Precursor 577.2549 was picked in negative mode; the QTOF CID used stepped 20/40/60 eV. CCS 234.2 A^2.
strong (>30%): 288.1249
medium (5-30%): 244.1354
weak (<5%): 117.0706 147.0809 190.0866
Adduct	[2M-H]-
Formula	C16H19NO4
Fragments	288.1249 C16H18NO4-; 244.1354 C15H18NO2-; 190.0866 C11H12NO2-
Smiles	COc1cccc(C2CC2C(=O)N2CCC(C(=O)O)C2)c1
Name	1-[2-(3-methoxyphenyl)cyclopropanecarbonyl]pyrrolidine-3-carboxylic acid
